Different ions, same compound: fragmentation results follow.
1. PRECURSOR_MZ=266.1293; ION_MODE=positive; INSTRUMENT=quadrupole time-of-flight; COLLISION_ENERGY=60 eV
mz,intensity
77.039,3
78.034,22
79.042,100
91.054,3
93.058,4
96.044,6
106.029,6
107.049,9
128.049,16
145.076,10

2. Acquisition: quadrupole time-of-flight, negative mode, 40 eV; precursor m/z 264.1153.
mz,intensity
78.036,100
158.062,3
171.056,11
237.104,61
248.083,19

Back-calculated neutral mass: 265.1220 from 266.1293 as [M+H]+, 265.1226 from 264.1153 as [M-H]-.
Formula	C16H15N3O
Fragments	from the [M+H]+ precursor, 145.076 C9H9N2+, 128.049 C9H6N+, 106.029 C6H4NO+, 79.042 C5H5N+, 78.034 C5H4N+
Smiles	CC(C)(C#N)c1ccc(NC(=O)c2ccncc2)cc1
Name	N-[4-(1-cyano-1-methylethyl)phenyl]pyridine-4-carboxamide
